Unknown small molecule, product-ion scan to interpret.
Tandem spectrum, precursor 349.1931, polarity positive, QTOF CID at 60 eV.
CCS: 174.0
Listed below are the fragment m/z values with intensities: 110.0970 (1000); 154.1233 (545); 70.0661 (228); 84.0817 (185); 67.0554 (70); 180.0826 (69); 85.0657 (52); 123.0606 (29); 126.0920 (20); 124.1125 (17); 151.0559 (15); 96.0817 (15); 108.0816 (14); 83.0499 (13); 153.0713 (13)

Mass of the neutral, [M+H]+ basis: 349.1931 - 1.0073 = 348.1858 Da
formula_candidates=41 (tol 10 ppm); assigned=C19H25FN2O3; error=+2.6 ppm; rdbe=8
Working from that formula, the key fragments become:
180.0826 C10H11FNO+, loss of C9H15NO2
154.1233 C9H16NO+, loss of C10H10FNO2
110.0970 C7H12N+, loss of C12H14FNO3
85.0657 C5H9O+, loss of C14H17FN2O2
84.0817 C5H10N+, loss of C14H16FNO3
70.0661 C4H8N+, loss of C15H18FNO3; pyrrolinium (proline/pyrrolidine immonium)
67.0554 C5H7+, loss of C14H19FN2O3
For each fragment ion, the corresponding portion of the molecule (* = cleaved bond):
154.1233 *C1CCCN1C1CCOCC1
85.0657 *C1CCOCC1
70.0661 *C1CCCN1*
So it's O=C(C1CCCN1C1CCOCC1)N1CCOc2cccc(F)c2C1, which fits C19H25FN2O3.
